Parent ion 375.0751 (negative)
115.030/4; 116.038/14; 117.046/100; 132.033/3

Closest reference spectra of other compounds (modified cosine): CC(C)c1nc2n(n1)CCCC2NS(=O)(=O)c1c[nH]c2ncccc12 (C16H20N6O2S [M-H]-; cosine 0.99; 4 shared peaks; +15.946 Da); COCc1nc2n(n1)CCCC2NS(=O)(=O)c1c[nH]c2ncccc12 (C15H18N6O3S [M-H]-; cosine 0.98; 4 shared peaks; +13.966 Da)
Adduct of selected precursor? [M-H]-
MONOISOTOPIC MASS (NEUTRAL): 376.0817
Formula: C14H15F3N4O3S
Can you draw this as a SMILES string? O=C1C(NS(=O)(=O)c2c[nH]c3ncccc23)CCCN1CC(F)(F)F
Instrument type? Bruker timsTOF Pro 2
Collision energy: 60 eV
Collision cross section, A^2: 169.8
